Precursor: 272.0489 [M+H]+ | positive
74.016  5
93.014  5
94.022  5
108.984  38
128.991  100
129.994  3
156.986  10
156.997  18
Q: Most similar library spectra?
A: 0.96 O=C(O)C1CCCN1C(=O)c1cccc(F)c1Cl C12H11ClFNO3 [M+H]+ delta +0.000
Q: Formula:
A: C12H11ClFNO3
Q: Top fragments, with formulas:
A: 156.986 C7H3ClFO+; 128.991 C6H3ClF+; 108.984 C6H2Cl+
Q: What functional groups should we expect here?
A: carboxylic acid, amide, benzene ring, pyrrolidine, aryl fluoride, aryl chloride
Q: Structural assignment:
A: O=C(O)C1CCCN1C(=O)c1ccc(F)c(Cl)c1
Q: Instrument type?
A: Bruker timsTOF Pro 2
Q: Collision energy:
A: 60 eV
Q: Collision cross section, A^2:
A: 155.2
